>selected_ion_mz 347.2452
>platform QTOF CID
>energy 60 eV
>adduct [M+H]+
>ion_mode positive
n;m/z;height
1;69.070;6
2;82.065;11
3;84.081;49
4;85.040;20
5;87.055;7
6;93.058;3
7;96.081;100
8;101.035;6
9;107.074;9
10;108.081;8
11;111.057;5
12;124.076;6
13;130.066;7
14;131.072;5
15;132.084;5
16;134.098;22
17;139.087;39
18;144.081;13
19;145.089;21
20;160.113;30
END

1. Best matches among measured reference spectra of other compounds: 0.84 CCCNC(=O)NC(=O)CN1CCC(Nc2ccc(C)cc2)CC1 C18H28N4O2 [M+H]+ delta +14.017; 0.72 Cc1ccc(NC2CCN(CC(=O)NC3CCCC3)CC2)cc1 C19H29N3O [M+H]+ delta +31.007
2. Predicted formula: C19H30N4O2
3. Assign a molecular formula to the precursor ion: C19H31N4O2+
4. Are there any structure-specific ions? 84.081 = tetrahydropyridinium (piperidine type)
5. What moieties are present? amide; imide; tertiary amine; aniline nitrogen; urea; benzene ring; piperidine
6. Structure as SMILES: Cc1ccc(NC2CCN(CC(=O)NC(=O)NC(C)(C)C)CC2)cc1
